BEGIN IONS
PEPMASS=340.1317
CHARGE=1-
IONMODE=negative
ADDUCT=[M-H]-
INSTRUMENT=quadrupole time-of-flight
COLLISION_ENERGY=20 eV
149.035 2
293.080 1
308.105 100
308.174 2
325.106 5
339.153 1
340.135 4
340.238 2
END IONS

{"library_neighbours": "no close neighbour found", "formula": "C18H19N3O4", "smiles": "COC(=O)c1[nH]c(C)cc1NC(=O)Cc1c[nH]c2ccc(OC)cc12"}
